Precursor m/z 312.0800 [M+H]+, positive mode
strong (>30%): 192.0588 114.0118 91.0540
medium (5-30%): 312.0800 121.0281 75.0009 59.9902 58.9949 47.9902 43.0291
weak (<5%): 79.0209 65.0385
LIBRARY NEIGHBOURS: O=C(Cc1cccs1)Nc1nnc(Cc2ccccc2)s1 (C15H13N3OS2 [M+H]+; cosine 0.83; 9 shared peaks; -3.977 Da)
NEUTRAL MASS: 311.0728
FORMULA: C16H13N3O2S
SMILES: O=C(Nc1nnc(Cc2ccccc2)s1)c1ccccc1O
INSTRUMENT: Orbitrap ID-X, MSn scans merged into one pseudo-MS2
COLLISION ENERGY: stepped or merged NCE 20/30/40/60
